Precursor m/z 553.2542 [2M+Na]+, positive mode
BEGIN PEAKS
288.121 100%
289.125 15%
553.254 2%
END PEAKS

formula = C14H19NO4
fragments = 288.121 C14H19NNaO4+
instrument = Bruker timsTOF Pro 2
collision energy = stepped 20/40/60 eV
ccs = 218.5
